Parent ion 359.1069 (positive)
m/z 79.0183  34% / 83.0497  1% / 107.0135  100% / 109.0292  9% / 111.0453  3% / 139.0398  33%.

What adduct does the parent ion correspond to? [M+H]+
What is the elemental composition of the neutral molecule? C18H18N2O4S
Main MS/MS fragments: 139.0398 C7H7O3+; 109.0292 C6H5O2+; 107.0135 C6H3O2+; 79.0183 C5H3O+
SMILES: COC(=O)c1coc(Cn2cnc3sc4c(c3c2=O)CCC(C)C4)c1
Instrument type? Bruker timsTOF Pro 2
CE: 60 eV
CCS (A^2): 190.2
